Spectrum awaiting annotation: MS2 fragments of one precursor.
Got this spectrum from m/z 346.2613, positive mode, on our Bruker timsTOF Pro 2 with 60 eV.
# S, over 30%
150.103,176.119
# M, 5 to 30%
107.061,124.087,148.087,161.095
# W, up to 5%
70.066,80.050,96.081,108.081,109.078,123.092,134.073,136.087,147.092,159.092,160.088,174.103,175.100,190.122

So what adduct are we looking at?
[M+H]+
If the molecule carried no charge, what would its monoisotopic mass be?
345.2529
What's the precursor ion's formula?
C19H32N5O+
What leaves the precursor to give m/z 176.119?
C9H18N2O
Predicted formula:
C19H31N5O
Degrees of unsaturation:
7
Structural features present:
amide; tertiary amine; aniline nitrogen; piperazine; pyrimidine
Report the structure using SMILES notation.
Cc1cnc(N2CCN(C(C)C(=O)N3CCCCCC3)CC2)nc1C
